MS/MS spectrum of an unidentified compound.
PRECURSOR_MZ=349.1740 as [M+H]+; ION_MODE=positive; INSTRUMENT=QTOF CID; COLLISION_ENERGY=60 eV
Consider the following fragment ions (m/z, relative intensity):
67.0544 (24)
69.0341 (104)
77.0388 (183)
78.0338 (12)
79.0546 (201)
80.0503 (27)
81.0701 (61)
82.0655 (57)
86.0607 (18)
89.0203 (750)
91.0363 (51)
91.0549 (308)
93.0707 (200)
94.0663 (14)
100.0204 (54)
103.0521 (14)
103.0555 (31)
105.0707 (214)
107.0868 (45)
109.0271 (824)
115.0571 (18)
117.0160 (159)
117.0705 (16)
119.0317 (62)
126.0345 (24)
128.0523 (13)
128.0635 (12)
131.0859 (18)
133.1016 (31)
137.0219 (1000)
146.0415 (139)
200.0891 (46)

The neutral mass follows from [M+H]+ as 349.1740 - 1.0073 = 348.1667 Da.
Candidates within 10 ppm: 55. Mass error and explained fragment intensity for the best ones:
C11H21FN8O4 -0.7 ppm, 100%
C16H23F3N2O3 +1.9 ppm, 100%
C16H26F2N2O2S -4.5 ppm, 100%
Candidates C16H23F3N2O3 and C11H21FN8O4 explain the spectrum equally; C16H23F3N2O3 is correct (+1.9 ppm, RDBE 5).
What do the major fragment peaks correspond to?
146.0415 C6H6F2NO+, loss of C10H18FNO2
137.0219 C5H4F3O+, loss of C11H20N2O2
109.0271 C4H4F3+, loss of C12H20N2O3
89.0203 C4H3F2+, loss of C12H21FN2O3
79.0546 C6H7+, loss of C10H17F3N2O3
77.0388 C6H5+, loss of C10H19F3N2O3
69.0341 C4H5O+, loss of C12H19F3N2O2
Fragment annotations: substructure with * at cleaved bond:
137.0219 *C(=O)C1(C(F)(F)F)CC1
109.0271 *C1(C(F)(F)F)CC1
So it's C1(CC2OCCC2C(N)=O)CCN(C(=O)C2(C(F)(F)F)CC2)CC1, which fits C16H23F3N2O3.
